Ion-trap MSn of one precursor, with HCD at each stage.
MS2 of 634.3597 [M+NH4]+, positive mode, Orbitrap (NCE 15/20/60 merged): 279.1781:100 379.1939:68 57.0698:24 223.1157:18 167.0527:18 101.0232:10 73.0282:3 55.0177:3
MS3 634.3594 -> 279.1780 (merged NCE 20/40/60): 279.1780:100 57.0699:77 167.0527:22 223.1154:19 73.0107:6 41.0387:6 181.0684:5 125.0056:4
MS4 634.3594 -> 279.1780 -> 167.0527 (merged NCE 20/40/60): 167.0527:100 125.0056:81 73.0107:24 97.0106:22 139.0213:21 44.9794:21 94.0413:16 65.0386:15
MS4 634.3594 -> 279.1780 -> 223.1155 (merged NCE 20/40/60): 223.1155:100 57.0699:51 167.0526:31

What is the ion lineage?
C35H56NO5S2+ -(C18H29NO4S)-> C17H27OS+ -(C4H8)-> C13H19OS+
Top-ranked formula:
C35H52O5S2
What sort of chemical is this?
Benzenoids > Phenol esters
What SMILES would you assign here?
CC(C)(C)c1cc(SC(C)(C)Sc2cc(C(C)(C)C)c(O)c(C(C)(C)C)c2)cc(C(C)(C)C)c1OC(=O)CCC(=O)O
Compound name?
Succinobucol
